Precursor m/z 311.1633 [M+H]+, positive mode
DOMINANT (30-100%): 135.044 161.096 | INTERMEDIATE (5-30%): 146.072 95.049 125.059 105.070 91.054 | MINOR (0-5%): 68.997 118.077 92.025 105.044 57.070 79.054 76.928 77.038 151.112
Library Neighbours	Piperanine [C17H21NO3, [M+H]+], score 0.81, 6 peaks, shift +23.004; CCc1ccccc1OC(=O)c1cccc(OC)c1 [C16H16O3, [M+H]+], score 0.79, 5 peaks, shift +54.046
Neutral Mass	310.1569
Formula	C20H22O3
Fragments	161.096 C11H13O+, 146.072 C10H10O+, 135.044 C8H7O2+, 118.077 C9H10+, 105.070 C8H9+, 95.049 C6H7O+, 91.054 C7H7+, 68.997 C3HO2+
Diagnostic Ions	135.044 = methylenedioxybenzyl or methoxybenzoyl, 77.038 = phenyl, 57.070 = butyl cation
Class	Linear 1,3-diarylpropanoids / Chalcones and dihydrochalcones
Smiles	c1cc(C(=O)CC(=O)c2ccc(OC)cc2)ccc1C(C)(C)C
Name	Avobenzone
Instrument	Orbitrap ID-X
Collision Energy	NCE 60
